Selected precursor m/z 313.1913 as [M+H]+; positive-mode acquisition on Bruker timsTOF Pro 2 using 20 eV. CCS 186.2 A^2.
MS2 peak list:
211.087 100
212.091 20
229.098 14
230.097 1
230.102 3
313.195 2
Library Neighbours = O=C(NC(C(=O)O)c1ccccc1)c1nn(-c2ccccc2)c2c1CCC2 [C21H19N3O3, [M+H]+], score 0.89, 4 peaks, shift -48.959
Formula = C19H24N2O2
Fragments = 211.087 C13H11N2O+
